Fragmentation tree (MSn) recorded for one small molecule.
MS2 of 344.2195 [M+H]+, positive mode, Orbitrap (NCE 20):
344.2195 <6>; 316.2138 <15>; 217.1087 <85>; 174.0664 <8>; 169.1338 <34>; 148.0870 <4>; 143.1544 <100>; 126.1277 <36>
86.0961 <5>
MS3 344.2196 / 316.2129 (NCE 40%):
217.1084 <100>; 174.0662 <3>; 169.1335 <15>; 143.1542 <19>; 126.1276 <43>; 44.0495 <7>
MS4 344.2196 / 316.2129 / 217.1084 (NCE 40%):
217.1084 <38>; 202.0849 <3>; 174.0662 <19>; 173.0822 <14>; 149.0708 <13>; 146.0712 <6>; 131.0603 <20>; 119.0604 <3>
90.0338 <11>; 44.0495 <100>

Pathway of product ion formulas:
C17H26N7O+, minus N2 gives C17H26N5O+
Formula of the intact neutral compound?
C17H25N7O
Molecular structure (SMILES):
Cc1nnnn1-c1cccc(NC(=O)NCCN2CCC(C)CC2)c1
